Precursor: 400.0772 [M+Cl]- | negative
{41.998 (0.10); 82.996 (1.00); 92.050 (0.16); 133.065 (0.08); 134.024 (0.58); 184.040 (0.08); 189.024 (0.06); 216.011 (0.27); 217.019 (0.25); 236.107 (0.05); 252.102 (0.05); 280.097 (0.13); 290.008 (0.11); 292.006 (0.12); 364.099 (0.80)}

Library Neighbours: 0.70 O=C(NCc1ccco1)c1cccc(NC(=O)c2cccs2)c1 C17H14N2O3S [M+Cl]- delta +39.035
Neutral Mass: 365.1086
Formula: C21H19NO3S
Fragments: 364.099 C21H18NO3S-, 280.097 C17H14NO3-, 217.019 C11H7NO2S-, 216.011 C11H6NO2S-, 134.024 C7H4NO2-, 92.050 C6H6N-, 82.996 C4H3S-, 41.998 CNO-
Diagnostic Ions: 41.998 = cyanate
Smiles: Cc1ccc(C(=O)COc2cccc(NC(=O)c3cccs3)c2)cc1C
Instrument: Orbitrap ID-X, MSn scans merged into one pseudo-MS2
Collision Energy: merged NCE 15/20/40/60
